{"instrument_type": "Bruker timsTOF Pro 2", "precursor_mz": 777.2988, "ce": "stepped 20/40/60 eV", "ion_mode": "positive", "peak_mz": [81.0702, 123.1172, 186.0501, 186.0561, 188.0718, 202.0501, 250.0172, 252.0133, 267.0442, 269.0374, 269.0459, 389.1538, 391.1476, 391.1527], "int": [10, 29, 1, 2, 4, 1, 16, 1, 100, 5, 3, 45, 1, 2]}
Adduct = [2M+H]+
Neutral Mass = 388.1457
Formula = C20H24N2O4S
Fragments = 250.0172 C11H8NO4S+, 188.0718 C11H10NO2+, 123.1172 C9H15+, 81.0702 C6H9+
Smiles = CC(NS(=O)(=O)c1ccc(NC(=O)c2ccco2)cc1)C1CC2CCC1C2
